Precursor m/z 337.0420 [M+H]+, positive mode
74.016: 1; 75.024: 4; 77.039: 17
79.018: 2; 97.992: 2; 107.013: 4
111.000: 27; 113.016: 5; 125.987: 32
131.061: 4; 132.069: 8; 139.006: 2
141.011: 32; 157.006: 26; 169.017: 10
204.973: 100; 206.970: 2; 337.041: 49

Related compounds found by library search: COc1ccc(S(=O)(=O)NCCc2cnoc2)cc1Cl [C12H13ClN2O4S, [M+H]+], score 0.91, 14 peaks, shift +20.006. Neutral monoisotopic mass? 336.0335. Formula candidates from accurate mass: C15H13ClN2O3S (+3.5 ppm), C13H10ClFN6S (-3.9 ppm), C16H14ClO4P (+8.6 ppm); 122 CHNOPSFCl formulas within 10 ppm. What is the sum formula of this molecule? C15H13ClN2O3S. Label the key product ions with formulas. 204.973 C7H6ClO3S+; 132.069 C8H8N2+; 77.039 C6H5+. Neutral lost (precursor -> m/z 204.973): C8H8N2. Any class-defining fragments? 77.039 = phenyl. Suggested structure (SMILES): COc1cc(S(=O)(=O)n2c(C)nc3ccccc32)ccc1Cl. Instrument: Bruker timsTOF Pro 2. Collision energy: stepped 20/40/60 eV. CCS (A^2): 170.0.
